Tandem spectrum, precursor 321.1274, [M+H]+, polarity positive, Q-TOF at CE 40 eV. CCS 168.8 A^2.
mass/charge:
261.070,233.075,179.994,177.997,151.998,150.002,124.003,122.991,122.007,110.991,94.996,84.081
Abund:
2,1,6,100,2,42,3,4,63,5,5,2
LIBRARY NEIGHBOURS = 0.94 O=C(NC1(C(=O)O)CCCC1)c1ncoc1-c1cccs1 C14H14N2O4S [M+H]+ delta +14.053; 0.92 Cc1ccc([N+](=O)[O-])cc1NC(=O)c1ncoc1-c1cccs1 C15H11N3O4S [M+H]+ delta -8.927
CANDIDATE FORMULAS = C8H22ClFN6O2S (+1.2 ppm), C16H20N2O3S (+2.1 ppm), C9H14F6N6 (+5.3 ppm), C14H17FN6S (-5.7 ppm), C17H21O4P (+7.4 ppm); 55 CHNOPSFCl formulas within 10 ppm
FORMULA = C16H20N2O3S
SMILES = CCCOC1CCCN(C(=O)c2ncoc2-c2cccs2)C1
